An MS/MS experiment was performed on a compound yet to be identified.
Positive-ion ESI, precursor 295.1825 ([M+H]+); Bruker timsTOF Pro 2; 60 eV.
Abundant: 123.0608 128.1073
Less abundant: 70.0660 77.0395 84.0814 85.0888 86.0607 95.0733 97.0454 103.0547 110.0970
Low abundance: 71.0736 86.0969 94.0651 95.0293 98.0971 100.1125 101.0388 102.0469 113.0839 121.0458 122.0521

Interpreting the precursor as [M+H]+ gives M = 295.1825 - 1.0073, i.e. 294.1752 Da.
Mass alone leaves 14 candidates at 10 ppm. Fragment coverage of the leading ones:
C16H23FN2O2 +2.9 ppm, 100%
C16H26N2OS -4.6 ppm, 95%
C19H22N2O +6.8 ppm, 60%
C9H20F2N8O +8.2 ppm, 42%
C11H26N4O3S +9.0 ppm, 72%
C16H23FN2O2 accounts for m/z 97.0454 as C6H6F+, something the runner-up C16H26N2OS cannot do.
Scoring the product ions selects C16H23FN2O2 (mass error +2.9 ppm, RDBE 6).
Main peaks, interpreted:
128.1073 C7H14NO+, loss of C9H10FNO
123.0608 C8H8F+, loss of C8H16N2O2
110.0970 C7H12N+, loss of C9H12FNO2
103.0547 C8H7+, loss of C8H17FN2O2
97.0454 C6H6F+, loss of C10H18N2O2
86.0607 C4H8NO+, loss of C12H16FNO
85.0888 C5H11N+, loss of C11H13FNO2
84.0814 C5H10N+, loss of C11H14FNO2
70.0660 C4H8N+, loss of C12H16FNO2
Parts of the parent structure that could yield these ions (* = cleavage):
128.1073 *CN1CC(C)OC(C)C1
123.0608 *Cc1ccc(F)c(C)c1
103.0547 *Cc1ccc(*)c(C)c1
97.0454 *c1ccc(F)c(*)c1
Identity: 2-(2,6-dimethylmorpholin-4-yl)-N-[(4-fluoro-3-methylphenyl)methyl]acetamide, C16H23FN2O2, structure Cc1cc(CNC(=O)CN2CC(C)OC(C)C2)ccc1F.
